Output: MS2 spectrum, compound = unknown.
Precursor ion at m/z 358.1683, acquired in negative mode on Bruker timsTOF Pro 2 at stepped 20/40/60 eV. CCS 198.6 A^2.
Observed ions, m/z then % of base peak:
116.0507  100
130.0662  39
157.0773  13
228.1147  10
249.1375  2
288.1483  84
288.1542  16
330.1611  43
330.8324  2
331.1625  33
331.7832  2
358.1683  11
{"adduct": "[M-H]-", "neutral_mass": "359.1758", "precursor_ion": "C18H21FN5O2-", "fragments": "288.1542 C16H19FN3O-, 157.0773 C10H9N2-", "formula": "C18H22FN5O2", "rdbe": "10", "groups": "amide, benzene ring, pyrrolidine, aryl fluoride", "smiles": "CC(=O)N1CCC(C)(C(=O)Nc2nnn(Cc3ccccc3F)c2C)C1"}
